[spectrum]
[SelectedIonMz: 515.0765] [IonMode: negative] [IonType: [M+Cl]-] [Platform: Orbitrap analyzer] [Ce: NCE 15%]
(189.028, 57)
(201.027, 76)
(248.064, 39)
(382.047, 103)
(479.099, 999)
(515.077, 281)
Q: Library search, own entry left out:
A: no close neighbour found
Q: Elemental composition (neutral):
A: C21H19F3N4O4S
Q: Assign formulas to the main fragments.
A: 479.099 C21H18F3N4O4S-, 189.028 C7H4F3N2O-
Q: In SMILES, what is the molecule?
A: Cc1cc(CSc2ccccc2C(=O)NCCNc2ccc(C(F)(F)F)cc2[N+](=O)[O-])on1
